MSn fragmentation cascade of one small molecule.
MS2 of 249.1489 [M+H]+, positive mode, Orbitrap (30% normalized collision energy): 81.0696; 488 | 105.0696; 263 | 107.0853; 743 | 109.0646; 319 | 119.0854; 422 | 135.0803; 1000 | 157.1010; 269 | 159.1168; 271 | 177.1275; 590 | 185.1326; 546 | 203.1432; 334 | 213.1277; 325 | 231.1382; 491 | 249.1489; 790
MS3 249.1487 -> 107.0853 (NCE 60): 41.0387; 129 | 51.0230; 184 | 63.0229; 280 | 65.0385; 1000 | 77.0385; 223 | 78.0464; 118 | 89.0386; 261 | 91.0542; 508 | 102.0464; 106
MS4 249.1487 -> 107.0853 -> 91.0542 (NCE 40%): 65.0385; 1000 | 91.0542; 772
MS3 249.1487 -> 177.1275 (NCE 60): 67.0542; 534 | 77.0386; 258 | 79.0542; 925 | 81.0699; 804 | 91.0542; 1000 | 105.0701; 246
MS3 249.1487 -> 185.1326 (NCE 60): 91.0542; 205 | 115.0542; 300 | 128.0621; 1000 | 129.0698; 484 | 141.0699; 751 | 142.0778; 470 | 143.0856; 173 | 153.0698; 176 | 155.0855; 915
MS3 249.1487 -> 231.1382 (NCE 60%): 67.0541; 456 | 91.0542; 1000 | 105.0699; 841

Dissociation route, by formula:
C15H21O3+ -(C7H10O3)-> C8H11+ -(CH4)-> C7H7+
C15H21O3+ -(C3H4O2)-> C12H17O+
C15H21O3+ -(CH4O3)-> C14H17+
C15H21O3+ -(H2O)-> C15H19O2+
1. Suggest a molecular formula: C15H20O3
2. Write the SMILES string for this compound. C=C(C(=O)O)C1CCC(C)C2CC(=O)C(C)=C2C1
3. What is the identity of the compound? Rupestonic acid
